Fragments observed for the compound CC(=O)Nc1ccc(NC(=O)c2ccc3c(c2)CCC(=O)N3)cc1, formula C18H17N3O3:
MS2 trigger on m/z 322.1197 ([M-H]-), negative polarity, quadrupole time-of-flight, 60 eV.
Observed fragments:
**intense (>30%)** 105.0464 [C6H5N2-] / 133.0406 [C7H5N2O-] / 146.0602 [C9H8NO-]
**moderate (5-30%)** 144.0453 [C9H6NO-] / 145.0529 [C9H7NO-] / 175.0499 [C9H7N2O2-] / 175.0536
**faint (<5%)** 278.0968
